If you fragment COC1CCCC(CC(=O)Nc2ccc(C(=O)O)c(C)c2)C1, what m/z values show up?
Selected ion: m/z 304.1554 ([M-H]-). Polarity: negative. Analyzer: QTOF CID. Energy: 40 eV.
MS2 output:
106.065:100[C7H8N-] 132.045:3[C8H6NO-] 153.092:4[C9H13O2-] 228.140:7[C15H18NO-] 260.165:18[C16H22NO2-]
Ion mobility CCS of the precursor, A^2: 191.0
